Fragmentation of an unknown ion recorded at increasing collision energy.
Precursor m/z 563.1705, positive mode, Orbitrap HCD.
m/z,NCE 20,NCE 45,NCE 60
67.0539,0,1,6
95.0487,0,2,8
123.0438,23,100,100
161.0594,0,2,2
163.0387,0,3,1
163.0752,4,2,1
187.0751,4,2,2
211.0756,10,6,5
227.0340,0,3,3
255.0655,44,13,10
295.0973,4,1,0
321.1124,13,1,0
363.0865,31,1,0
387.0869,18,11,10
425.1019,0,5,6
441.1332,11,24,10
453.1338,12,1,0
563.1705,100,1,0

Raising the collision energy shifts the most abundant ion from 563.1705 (C34H27O8+) to 123.0438 (C7H7O2+).
Q: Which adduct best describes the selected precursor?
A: [M+H]+
Q: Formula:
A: C34H26O8
Q: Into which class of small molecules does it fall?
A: Phenylpropanoids and polyketides / 2-arylbenzofuran flavonoids
Q: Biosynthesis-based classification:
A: Shikimates and Phenylpropanoids / Isoflavonoids / 2-arylbenzofurans
Q: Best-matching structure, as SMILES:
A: CC1=CC2c3c(O)cc(-c4cc5ccc(O)cc5o4)cc3OC3(c4ccc(O)cc4O)Oc4cc(O)ccc4C(C1)C23
Q: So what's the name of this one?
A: Albanol A
